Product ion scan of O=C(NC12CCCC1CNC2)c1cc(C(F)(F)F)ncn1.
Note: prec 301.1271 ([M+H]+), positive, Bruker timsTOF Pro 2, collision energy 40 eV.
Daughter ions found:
strong (>30%): 81.0700 93.0704 110.0970 147.0170 284.1009
medium (5-30%): 77.0388 91.0547 301.1270
CCS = 169.4
